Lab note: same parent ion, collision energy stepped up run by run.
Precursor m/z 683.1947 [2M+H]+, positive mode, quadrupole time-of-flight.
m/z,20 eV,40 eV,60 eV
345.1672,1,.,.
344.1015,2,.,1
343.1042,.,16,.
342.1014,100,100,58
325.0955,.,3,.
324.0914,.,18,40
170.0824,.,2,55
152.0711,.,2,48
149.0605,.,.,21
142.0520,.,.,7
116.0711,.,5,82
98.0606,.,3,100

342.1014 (C15H20NO6S+) rules the low-energy spectrum, and 98.0606 (C5H8NO+) rules the high-energy one.
1. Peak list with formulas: 342.1014 C15H20NO6S+, 170.0824 C8H12NO3+, 152.0711 C8H10NO2+, 149.0605 C9H9O2+, 116.0711 C5H10NO2+, 98.0606 C5H8NO+
2. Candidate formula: C15H19NO6S
3. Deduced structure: C1(C(=O)O)CCN(C(=O)CCOc2ccc(S(C)(=O)=O)cc2)C1
